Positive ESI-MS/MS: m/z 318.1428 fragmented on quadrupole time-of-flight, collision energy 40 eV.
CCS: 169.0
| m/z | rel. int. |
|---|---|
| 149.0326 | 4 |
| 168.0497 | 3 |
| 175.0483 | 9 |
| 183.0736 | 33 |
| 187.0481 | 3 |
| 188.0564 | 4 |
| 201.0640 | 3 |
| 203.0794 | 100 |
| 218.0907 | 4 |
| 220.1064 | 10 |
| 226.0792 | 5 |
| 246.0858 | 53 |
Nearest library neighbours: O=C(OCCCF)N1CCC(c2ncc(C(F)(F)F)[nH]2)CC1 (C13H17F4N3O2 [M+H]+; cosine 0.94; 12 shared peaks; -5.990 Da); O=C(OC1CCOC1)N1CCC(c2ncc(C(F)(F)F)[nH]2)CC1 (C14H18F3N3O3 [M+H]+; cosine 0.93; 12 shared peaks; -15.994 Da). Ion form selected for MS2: [M+H]+. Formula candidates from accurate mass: C9H24N3O7P (+1.1 ppm), C14H18F3N3O2 (+1.3 ppm), C17H20FN3S (-2.1 ppm), C10H20N7O3P (-3.2 ppm), C9H25ClN5O3P (-8.9 ppm); 38 CHNOPSFCl formulas within 10 ppm. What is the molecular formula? C14H18F3N3O2. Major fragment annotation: 246.0858 C10H11F3N3O+, 226.0792 C10H10F2N3O+, 220.1064 C9H13F3N3+, 203.0794 C9H10F3N2+, 175.0483 C7H6F3N2+. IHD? 6. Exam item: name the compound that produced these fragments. cyclopropylmethyl 4-[5-(trifluoromethyl)-1H-imidazol-2-yl]piperidine-1-carboxylate. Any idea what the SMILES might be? O=C(OCC1CC1)N1CCC(c2ncc(C(F)(F)F)[nH]2)CC1.
